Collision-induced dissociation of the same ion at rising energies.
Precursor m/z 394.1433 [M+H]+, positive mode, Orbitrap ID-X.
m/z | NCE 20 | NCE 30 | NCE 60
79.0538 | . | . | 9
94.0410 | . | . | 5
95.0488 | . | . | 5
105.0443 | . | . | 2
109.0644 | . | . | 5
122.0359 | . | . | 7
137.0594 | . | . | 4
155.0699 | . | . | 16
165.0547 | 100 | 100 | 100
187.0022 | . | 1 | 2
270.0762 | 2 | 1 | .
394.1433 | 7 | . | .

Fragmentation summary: 165.0547 C9H9O3+. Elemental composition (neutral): C18H23N3O5S. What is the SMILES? COc1ccc(C(=O)N2CCC(S(=O)(=O)c3nccn3C)CC2)cc1OC.
